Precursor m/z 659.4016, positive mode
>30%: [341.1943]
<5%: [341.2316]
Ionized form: [2M+Na]+. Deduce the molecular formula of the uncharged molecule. C17H26N4O2. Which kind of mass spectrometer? Bruker timsTOF Pro 2. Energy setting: stepped 20/40/60 eV. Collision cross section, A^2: 250.3.
